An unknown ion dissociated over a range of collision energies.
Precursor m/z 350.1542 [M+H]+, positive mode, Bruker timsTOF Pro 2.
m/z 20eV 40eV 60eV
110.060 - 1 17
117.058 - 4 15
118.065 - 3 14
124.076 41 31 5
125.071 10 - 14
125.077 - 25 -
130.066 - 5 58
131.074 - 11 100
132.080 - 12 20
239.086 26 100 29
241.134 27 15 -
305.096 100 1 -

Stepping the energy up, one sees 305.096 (C15H17N2O3S+) lose its lead to 131.074 (C9H9N+).
Question: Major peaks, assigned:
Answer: 305.096 C15H17N2O3S+; 241.134 C15H17N2O+; 239.086 C11H15N2O2S+; 131.074 C9H9N+; 130.066 C9H8N+; 125.071 C6H9N2O+; 124.076 C7H10NO+; 118.065 C8H8N+
Question: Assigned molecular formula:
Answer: C17H23N3O3S
Question: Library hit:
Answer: N-ethyl-1-{[5-(propan-2-yl)-1,3-oxazol-2-yl]methyl}-2,3-dihydro-1H-indole-6-sulfonamide
Question: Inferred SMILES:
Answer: CCNS(=O)(=O)c1ccc2c(c1)N(Cc1ncc(C(C)C)o1)CC2
